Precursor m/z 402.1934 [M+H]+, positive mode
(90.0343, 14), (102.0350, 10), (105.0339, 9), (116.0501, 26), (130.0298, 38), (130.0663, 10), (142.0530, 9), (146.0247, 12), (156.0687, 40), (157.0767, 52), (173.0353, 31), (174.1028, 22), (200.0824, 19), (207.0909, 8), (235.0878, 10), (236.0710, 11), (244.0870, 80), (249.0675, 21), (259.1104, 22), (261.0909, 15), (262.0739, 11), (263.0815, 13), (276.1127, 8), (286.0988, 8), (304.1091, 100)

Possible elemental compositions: C20H32FNO2S2 (+0.7 ppm), C23H23N5O2 (+2.4 ppm), C21H33Cl2NO2 (-6.8 ppm), C15H30F3N5S2 (-8.3 ppm), C21H22F3N5 (+8.5 ppm); 82 CHNOPSFCl formulas within 10 ppm. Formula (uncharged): C23H23N5O2. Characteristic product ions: 105.0339 = benzoyl. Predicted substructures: amide, benzene ring, imidazole. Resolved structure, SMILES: Cn1ccnc1-c1cccc(NC(=O)c2ccccc2-c2nc(C(C)(C)C)no2)c1. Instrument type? Bruker timsTOF Pro 2. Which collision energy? 60 eV. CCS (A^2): 197.6.
